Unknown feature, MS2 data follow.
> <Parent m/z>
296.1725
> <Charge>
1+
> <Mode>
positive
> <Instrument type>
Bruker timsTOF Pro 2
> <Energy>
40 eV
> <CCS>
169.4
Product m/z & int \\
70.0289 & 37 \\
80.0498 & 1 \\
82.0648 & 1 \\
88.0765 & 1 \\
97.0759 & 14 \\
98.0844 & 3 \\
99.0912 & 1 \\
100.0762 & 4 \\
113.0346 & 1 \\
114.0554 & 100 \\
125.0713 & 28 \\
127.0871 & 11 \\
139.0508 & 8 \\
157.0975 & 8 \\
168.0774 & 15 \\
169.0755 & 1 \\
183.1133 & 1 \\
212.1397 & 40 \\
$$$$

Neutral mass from [M+H]+: 296.1725 - 1.0073 = 295.1652 Da.
13 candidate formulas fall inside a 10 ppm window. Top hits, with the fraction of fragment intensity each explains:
C10H22FN5O4 -1.2 ppm, 74%
C13H21N5O3 +2.7 ppm, 100%
C8H22ClN9O +5.6 ppm, 89%
C8H19F2N9O -9.6 ppm, 92%
Most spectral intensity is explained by C13H21N5O3; it sits at +2.7 ppm with RDBE 6.
MS2 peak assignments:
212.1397 C10H18N3O2+, loss of C3H4N2O
168.0774 C7H10N3O2+, loss of C6H12N2O
157.0975 C7H13N2O2+, loss of C6H9N3O
139.0508 C6H7N2O2+, loss of C7H15N3O
127.0871 C6H11N2O+, loss of C7H11N3O2
125.0713 C6H9N2O+, loss of C7H13N3O2
114.0554 C5H8NO2+, loss of C8H14N4O
97.0759 C5H9N2+, loss of C8H13N3O3
70.0289 C3H4NO+, loss of C10H18N4O2
Fragment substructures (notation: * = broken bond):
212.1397 *CN1CCN(C(=O)N2CCOCC2)CC1
127.0871 *CN1CCN(C(*)=O)CC1
125.0713 *CN1CCN(C(*)=O)CC1
114.0554 *C(=O)N1CCOCC1
Match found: C13H21N5O3 / Cc1noc(CN2CCN(C(=O)N3CCOCC3)CC2)n1
